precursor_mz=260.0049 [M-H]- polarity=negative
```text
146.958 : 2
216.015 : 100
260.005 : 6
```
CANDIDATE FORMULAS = C9H6ClF2N3O2 (+2.0 ppm), C12H8ClN3S (-2.2 ppm), C6H7ClF3N3O3 (-2.4 ppm), C9H11NO4S2 (-3.0 ppm), C9H3N5O5 (-4.8 ppm); 16 CHNOPSFCl formulas within 5 ppm
FORMULA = C9H11NO4S2
PRECURSOR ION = C9H10NO4S2-
FRAGMENTS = 216.015 C8H10NO2S2-
SMILES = O=C(O)c1cc(S(=O)(=O)N2CCCC2)cs1
INSTRUMENT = Orbitrap ID-X
COLLISION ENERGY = NCE 15%
